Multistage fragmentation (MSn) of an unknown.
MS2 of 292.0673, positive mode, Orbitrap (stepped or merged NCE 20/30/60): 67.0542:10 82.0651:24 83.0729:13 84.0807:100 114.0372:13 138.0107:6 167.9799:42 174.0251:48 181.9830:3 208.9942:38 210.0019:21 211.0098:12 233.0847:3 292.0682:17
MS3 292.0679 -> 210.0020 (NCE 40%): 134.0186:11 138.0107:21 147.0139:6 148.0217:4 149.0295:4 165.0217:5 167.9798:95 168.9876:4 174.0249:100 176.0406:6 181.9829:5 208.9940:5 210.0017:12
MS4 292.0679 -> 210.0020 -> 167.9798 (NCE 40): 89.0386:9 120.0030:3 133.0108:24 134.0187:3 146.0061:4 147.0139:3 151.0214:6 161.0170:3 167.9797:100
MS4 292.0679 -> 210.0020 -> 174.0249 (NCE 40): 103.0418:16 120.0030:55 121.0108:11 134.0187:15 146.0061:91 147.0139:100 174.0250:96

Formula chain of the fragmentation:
C14H15ClN3S+ -(C5H8N)-> C9H7ClN2S+ -(CH2N2)-> C8H5ClS+
C14H15ClN3S+ -(C5H8N)-> C9H7ClN2S+ -(ClH)-> C9H6N2S+
Adduct: [M+H]+
Formula: C14H14ClN3S
Class: Thiazoles
Smiles: Clc1ccc(-c2csc(NN=C3CCCC3)n2)cc1
Name: CPTH2
